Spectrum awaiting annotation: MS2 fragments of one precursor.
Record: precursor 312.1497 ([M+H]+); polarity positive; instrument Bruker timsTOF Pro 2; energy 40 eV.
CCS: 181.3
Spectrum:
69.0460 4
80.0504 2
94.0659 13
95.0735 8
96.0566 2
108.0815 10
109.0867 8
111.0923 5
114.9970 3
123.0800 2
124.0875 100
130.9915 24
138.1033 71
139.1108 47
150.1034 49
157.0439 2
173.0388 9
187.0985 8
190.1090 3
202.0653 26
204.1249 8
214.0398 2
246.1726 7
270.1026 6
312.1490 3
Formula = C13H21N5O2S
Smiles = CC(C)n1cc(S(=O)(=O)Nc2cc(C(C)(C)C)n[nH]2)cn1
Name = N-(3-tert-butyl-1H-pyrazol-5-yl)-1-(propan-2-yl)-1H-pyrazole-4-sulfonamide
